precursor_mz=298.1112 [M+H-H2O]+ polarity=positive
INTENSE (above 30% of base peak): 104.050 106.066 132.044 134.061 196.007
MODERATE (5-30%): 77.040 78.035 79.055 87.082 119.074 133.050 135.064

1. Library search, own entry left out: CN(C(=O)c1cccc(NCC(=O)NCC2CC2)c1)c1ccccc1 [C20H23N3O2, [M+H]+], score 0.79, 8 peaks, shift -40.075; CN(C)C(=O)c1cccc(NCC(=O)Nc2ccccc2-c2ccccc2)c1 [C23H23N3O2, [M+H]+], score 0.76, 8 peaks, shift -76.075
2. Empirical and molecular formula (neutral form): C14H21NO5S
3. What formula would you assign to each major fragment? 196.007 C8H6NO3S+; 134.061 C8H8NO+; 132.044 C8H6NO+; 106.066 C7H8N+; 104.050 C7H6N+; 87.082 C5H11O+; 79.055 C6H7+; 77.040 C6H5+
4. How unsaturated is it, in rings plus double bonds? 5
5. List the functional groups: carboxylic acid; methoxy; aniline nitrogen; sulfonamide; benzene ring
6. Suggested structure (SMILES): COC(CS(=O)(=O)Nc1ccc(C(=O)O)c(C)c1)C(C)C
7. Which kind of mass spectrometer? Bruker timsTOF Pro 2
8. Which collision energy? 40 eV
9. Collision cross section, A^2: 169.2
